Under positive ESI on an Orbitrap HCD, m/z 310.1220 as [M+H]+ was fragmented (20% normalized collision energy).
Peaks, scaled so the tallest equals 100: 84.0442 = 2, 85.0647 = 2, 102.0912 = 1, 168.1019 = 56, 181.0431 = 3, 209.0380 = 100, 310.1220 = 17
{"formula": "C14H19N3O3S", "smiles": "C1Sc2ncc(C)c(=O)n2C1CC(=O)NCC1CCCO1"}
